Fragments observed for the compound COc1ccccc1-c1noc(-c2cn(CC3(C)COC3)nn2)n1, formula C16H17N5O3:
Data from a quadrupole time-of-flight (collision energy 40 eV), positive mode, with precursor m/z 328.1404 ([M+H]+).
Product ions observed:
69.045 27
77.039 54 C6H5+
79.055 14 C6H7+
82.066 17
85.065 74 C5H9O+
93.034 21 C6H5O+
94.066 100
96.020 23
96.082 17
107.049 34 C7H7O+
112.076 30
119.037 15
120.045 95
122.061 56
134.048 37 C5H4N5+
134.061 28
149.071 29 C8H9N2O+
180.077 38
201.053 15
226.098 18
